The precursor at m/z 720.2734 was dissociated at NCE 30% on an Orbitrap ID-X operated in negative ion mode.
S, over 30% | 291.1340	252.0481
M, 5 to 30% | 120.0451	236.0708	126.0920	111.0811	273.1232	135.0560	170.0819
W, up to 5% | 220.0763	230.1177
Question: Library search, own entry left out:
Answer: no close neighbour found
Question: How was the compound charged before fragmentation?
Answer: [M-H]-
Question: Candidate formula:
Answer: C41H43N3O7S
Question: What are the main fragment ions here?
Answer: 291.1340 C15H19N2O4-, 252.0481 C15H10NOS-, 126.0920 C7H12NO-, 120.0451 C7H6NO-, 111.0811 C7H11O-
Question: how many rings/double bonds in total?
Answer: 22
Question: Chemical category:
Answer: Organoheterocyclic compounds > Azoles > Oxazoles
Question: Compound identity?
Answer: Tubacin
Question: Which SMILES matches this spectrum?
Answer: O=C(CCCCCCC(=O)Nc1ccc(C2OC(CSc3nc(-c4ccccc4)c(-c4ccccc4)o3)CC(c3ccc(CO)cc3)O2)cc1)NO
